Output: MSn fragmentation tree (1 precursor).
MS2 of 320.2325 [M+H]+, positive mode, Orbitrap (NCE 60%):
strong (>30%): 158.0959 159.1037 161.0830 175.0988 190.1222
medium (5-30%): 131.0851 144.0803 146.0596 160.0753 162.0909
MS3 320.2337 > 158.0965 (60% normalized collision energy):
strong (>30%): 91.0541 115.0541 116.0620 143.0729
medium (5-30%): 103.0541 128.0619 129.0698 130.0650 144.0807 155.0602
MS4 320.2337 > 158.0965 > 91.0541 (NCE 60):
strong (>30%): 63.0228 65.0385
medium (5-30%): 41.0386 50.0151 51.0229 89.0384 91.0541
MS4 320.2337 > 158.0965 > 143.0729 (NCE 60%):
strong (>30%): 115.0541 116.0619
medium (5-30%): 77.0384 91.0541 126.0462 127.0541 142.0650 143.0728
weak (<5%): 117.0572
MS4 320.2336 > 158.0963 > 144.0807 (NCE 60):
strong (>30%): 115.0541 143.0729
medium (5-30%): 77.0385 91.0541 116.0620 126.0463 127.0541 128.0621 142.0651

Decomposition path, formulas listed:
C18H30N3O2+ -(C7H18N2O2)-> C11H12N+ -(C4H5N)-> C7H7+
C18H30N3O2+ -(C7H18N2O2)-> C11H12N+ -(CH3)-> C10H9N+
C18H30N3O2+ -(C7H18N2O2)-> C11H12N+ -(CH2)-> C10H10N+
{"formula": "C18H29N3O2", "smiles": "COc1c(N)ccc2c1CCCC(N1CCN(CCO)CC1)C2"}
